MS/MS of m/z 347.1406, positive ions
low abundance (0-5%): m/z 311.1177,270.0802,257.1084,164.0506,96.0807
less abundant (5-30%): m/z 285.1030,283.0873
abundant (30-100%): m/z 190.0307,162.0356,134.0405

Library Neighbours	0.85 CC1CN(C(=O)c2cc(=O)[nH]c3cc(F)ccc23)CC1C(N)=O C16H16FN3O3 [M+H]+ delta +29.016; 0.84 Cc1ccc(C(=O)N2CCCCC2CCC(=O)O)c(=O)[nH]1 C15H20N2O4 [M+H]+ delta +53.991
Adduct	[M+H]+
Neutral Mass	346.1329
Formula	C18H19FN2O4
Smiles	O=C(O)CCC1CCCN(C(=O)c2cc(=O)[nH]c3cc(F)ccc23)C1
Name	3-[1-(7-fluoro-2-oxo-1,2-dihydroquinoline-4-carbonyl)piperidin-3-yl]propanoic acid
Instrument	Bruker timsTOF Pro 2
Collision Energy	40 eV
Ccs	175.3
